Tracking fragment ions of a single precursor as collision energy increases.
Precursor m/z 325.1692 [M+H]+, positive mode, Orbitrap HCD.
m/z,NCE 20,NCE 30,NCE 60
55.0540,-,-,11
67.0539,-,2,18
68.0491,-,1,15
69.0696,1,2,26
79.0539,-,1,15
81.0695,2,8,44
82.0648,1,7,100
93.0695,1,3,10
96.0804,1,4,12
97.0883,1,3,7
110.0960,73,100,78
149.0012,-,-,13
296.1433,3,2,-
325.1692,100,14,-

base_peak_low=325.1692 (C15H25N4O2S+); base_peak_high=82.0648 (C5H8N+)
Formula: C15H24N4O2S
Smiles: O=S(=O)(NC1CCNC12CCC2)c1ccnn1CC1CCC1
